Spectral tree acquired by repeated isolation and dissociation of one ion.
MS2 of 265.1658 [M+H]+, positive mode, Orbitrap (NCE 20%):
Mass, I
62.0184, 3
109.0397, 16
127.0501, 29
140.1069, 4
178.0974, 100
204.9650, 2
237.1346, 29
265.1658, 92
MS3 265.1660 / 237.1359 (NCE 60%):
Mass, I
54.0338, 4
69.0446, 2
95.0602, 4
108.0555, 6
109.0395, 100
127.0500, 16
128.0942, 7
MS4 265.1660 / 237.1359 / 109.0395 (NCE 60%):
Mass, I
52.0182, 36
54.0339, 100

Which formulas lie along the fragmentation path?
C13H21N4O2+, minus C2H4 gives C11H17N4O2+, minus C6H12N2O gives C5H5N2O+
1. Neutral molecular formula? C13H20N4O2
2. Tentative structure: Cn1ccc(C(=O)N2CCC(N3CCOCC3)C2)n1
